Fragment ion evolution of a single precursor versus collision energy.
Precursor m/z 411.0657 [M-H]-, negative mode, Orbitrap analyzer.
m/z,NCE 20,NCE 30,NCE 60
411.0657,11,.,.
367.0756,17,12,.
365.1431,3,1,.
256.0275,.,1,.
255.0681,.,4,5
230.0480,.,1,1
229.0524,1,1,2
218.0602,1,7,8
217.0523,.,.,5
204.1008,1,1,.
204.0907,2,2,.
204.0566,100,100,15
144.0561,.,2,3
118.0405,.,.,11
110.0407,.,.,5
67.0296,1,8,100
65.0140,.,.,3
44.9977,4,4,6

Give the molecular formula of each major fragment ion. 367.0756 C19H13ClFN4O-; 118.0405 C6H4N3-; 67.0296 C3H3N2-
Empirical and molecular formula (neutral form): C20H14ClFN4O3
What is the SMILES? c1cc(C2C=C(C(=O)O)Nc3c(C(=O)Nc4ccc(F)cc4)cnn32)ccc1Cl
Putative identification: 7-(4-CHLOROPHENYL)-3-[(4-FLUOROPHENYL)CARBAMOYL]-4H,7H-PYRAZOLO[1,5-A]PYRIMIDINE-5-CARBOXYLIC ACID
